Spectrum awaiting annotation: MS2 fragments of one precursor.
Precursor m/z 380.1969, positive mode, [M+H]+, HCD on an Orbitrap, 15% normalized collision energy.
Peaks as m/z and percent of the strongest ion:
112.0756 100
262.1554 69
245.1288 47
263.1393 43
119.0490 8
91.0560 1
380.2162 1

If [M+H]+ is correct, the neutral compound is 380.1969 - 1.0073 = 379.1896 Da.
Entry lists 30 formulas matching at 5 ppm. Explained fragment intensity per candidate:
C22H25N3O3 +0.1 ppm, 100%
C12H23F2N9O3 +1.1 ppm, 100%
C15H25N9OS -1.7 ppm, 100%
Result: C22H25N3O3 (+0.1 ppm, RDBE 12). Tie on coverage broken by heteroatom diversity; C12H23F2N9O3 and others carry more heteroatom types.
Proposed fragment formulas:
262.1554 C14H20N3O2+, loss of C8H6O
245.1288 C14H17N2O2+, loss of C8H9NO
119.0490 C8H7O+, loss of C14H19N3O2
112.0756 C6H10NO+, loss of C16H16N2O2
Suggested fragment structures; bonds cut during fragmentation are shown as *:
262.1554 *NC(=O)N1CCC(C(=O)NCc2ccccc2)CC1
119.0490 *C1COc2ccccc21
We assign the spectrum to N4-benzyl-N1-(2,3-dihydro-1-benzofuran-3-yl)piperidine-1,4-dicarboxamide, formula C22H25N3O3, SMILES O=C(NCc1ccccc1)C1CCN(C(=O)NC2COc3ccccc32)CC1.
